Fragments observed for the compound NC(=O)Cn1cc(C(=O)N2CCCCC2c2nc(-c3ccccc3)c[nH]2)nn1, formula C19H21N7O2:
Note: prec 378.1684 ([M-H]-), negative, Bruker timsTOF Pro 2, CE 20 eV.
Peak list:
[97.039 9]; [123.020 13] = C5H3N2O2-; [124.026 13]; [183.055 7] = C11H7N2O-; [226.133 100] = C14H16N3-; [238.134 11] = C15H16N3-; [252.117 31]; [253.113 6]; [335.159 11] = C18H19N6O-; [336.168 7] = C18H20N6O-; [378.165 6] = C19H20N7O2-
CCS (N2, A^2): 286.4
